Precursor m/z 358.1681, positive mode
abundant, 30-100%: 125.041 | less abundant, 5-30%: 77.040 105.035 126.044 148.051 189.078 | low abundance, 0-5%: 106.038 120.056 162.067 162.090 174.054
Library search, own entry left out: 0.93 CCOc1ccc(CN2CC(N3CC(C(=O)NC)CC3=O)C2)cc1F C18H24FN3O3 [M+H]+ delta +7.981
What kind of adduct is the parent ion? [M+H]+
Candidate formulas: C18H20FN5O2 (+2.0 ppm), C18H29ClNO2P (-4.5 ppm), C15H21F6N3 (-8.8 ppm); 53 CHNOPSFCl formulas within 10 ppm
Identify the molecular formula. C18H20FN5O2
Annotate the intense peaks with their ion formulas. 125.041 C7H6FO+
SMILES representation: CCOc1ccc(CNC(=O)c2cn(C)nc2-c2cnn(C)c2)cc1F
What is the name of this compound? N-[(4-ethoxy-3-fluorophenyl)methyl]-1,1'-dimethyl-1H,1'H-[3,4'-bipyrazole]-4-carboxamide
MS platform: Bruker timsTOF Pro 2
Collision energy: 60 eV
Collision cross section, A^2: 191.4
